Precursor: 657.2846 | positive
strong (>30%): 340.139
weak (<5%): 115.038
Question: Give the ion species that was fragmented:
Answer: [2M+Na]+
Question: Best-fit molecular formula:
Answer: C15H19N5O3
Question: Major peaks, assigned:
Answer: 340.139 C15H19N5NaO3+
Question: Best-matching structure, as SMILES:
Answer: Cc1cc(N2CCC(N3C(=O)C4CCCN4C3=O)C2=O)n(C)n1
Question: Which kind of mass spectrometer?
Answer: Bruker timsTOF Pro 2
Question: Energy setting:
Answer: 20/40/60 eV combined
Question: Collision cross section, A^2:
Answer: 239.3
